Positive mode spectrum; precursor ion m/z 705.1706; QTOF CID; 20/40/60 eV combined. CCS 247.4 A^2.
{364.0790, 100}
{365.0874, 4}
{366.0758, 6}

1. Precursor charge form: [2M+Na]+
2. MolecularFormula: C16H17F2NO3S
3. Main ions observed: 364.0790 C16H17F2NNaO3S+
4. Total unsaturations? 8
